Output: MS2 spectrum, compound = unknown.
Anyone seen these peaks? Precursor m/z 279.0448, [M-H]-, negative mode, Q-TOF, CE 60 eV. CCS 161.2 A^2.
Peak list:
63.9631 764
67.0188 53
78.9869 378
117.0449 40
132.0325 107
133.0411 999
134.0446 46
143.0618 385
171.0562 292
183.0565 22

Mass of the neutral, [M-H]- basis: 279.0448 + 1.0073 = 280.0521 Da
51 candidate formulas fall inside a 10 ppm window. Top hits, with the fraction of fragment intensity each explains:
C12H12N2O4S +1.1 ppm, 100%
C8H16F3O3PS +3.9 ppm, 97%
C7H13ClN6O2S +4.1 ppm, 99%
C10H17O5PS -4.8 ppm, 94%
C11H17ClO4S -5.5 ppm, 94%
Assigned: C12H12N2O4S; ppm error +1.1; rings + double bonds 8.
Reading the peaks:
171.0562 C10H7N2O-, loss of C2H4O3S
133.0411 C7H5N2O-, loss of C5H6O3S
132.0325 C7H4N2O-, loss of C5H7O3S
117.0449 C7H5N2-, loss of C5H6O4S
78.9869 CH3O2S-, loss of C11H8N2O2
67.0188 C4H3O-, loss of C8H8N2O3S
63.9631 O2S-, loss of C12H11N2O2
Suggested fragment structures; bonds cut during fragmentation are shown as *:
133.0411 *Nc1ccccc1NC(*)=O
132.0325 *Nc1ccccc1NC(*)=O
78.9869 *S(C)(=O)=O
67.0188 *c1ccco1
Match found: C12H12N2O4S / CS(=O)(=O)Nc1ccccc1NC(=O)c1ccco1
